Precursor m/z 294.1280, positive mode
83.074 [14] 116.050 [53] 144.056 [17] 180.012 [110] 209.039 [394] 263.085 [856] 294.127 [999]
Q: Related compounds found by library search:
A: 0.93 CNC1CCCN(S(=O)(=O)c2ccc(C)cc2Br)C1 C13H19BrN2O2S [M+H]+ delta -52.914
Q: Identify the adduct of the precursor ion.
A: [M+H]+
Q: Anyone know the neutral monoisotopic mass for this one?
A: 293.1198
Q: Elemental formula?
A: C14H19N3O2S
Q: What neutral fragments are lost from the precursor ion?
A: CH5N (methylamine) to 263.085
Q: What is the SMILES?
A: CNC1CCN(S(=O)(=O)c2cc(C#N)ccc2C)CC1
Q: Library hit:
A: 4-methyl-3-{[4-(methylamino)piperidin-1-yl]sulfonyl}benzonitrile
Q: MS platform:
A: Bruker timsTOF Pro 2
Q: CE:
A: 20 eV
Q: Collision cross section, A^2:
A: 171.0
